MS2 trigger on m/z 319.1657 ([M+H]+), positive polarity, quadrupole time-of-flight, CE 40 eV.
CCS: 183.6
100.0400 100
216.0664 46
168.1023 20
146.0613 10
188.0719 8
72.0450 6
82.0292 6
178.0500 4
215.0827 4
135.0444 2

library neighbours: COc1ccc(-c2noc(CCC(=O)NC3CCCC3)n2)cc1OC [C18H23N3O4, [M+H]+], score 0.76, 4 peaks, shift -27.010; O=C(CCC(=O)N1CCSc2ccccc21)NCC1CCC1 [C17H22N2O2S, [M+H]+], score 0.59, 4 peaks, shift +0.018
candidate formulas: C17H22N2O4 (+1.5 ppm), C15H19FN6O (-6.3 ppm), C8H21F3N8S (+7.0 ppm); 34 CHNOPSFCl formulas within 10 ppm
formula: C17H22N2O4
smiles: Cc1ccc(C(=O)O)cc1NC(=O)CCC(=O)NC1CCCC1
